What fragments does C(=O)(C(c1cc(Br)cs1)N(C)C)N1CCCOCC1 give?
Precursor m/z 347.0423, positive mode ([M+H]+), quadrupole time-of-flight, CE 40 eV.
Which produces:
major, > 30 %	100.076 [C5H10NO+],174.921 [C5H4BrS+]
moderate, 5–30 %	72.044 [C3H6NO+],217.963 [C7H9BrNS+],273.990 [C10H13BrNOS+]
Ion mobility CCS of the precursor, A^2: 168.7
